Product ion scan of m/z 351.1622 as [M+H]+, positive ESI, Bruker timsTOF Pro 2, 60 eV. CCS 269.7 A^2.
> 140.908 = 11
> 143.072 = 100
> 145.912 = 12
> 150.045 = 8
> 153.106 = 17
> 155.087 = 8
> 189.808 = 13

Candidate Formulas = C20H19FN4O (+1.8 ppm), C12H26N6O2S2 (-2.7 ppm), C17H23FN4OS (-7.8 ppm), C17H29ClFO2P (-8.1 ppm), C12H26ClF3N4S (+8.7 ppm); 63 CHNOPSFCl formulas within 10 ppm
Formula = C20H19FN4O
Smiles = Cc1ccccc1C1(F)CCN(C(=O)c2cc(-n3cccn3)ccn2)C1
